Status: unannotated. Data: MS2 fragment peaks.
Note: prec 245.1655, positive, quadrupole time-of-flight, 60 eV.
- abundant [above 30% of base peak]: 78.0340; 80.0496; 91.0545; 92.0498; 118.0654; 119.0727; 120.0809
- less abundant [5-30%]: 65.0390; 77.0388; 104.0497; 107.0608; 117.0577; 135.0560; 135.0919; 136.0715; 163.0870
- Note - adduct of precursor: [M+H]+
- What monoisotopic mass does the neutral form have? 244.1576
- Parent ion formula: C15H21N2O+
- What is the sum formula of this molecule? C15H20N2O
- Rings/DBs: 7
- Connectivity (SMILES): O=C(NC1CCCCC1)c1ccnc(C2CC2)c1
- Name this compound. N-cyclohexyl-2-cyclopropylpyridine-4-carboxamide
